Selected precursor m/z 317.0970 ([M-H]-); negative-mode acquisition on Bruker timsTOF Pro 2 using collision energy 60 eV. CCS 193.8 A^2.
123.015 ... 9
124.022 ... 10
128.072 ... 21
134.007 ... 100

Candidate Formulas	C16H18N2O3S (+1.5 ppm), C10H23ClN2O5S (+8.3 ppm), C14H17F3N2OS (+9.1 ppm); 64 CHNOPSFCl formulas within 10 ppm
Formula	C16H18N2O3S
Fragments	134.007 C7H4NS-; 128.072 C6H10NO2-
Name	1-[3-(1,3-benzothiazol-2-yl)propanoyl]-3-methylpyrrolidine-3-carboxylic acid
Smiles	CC1(C(=O)O)CCN(C(=O)CCc2nc3ccccc3s2)C1
